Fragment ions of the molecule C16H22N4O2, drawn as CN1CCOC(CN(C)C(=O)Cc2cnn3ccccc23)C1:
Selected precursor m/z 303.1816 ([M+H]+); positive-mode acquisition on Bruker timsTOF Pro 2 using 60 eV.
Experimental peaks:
78.034|20 <C5H4N+>
104.050|68 <C7H6N+>
114.092|4 <C6H12NO+>
131.061|100 <C8H7N2+>
